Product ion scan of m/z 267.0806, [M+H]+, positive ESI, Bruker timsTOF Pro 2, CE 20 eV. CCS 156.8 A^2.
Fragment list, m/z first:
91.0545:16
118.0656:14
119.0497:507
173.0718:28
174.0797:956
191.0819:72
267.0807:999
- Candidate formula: C12H14N2O3S
- Fragment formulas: 174.0797 C10H10N2O+
- Neutral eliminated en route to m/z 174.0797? C2H5O2S
- Please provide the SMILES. c1(-c2nc(CS(=O)(=O)CC)no2)cccc(C)c1
